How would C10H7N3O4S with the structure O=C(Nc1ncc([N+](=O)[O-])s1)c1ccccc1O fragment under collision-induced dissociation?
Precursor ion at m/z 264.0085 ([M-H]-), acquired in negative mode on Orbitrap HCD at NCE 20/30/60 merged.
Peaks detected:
Abundant [>30%]: [264.0076 / 217.0070 / 189.9963 / 143.9869 / 113.9890 / 57.9753]
Less abundant [5-30%]: [234.0098 / 146.0245 / 133.0292 / 96.9862 / 80.0012 / 45.9930]
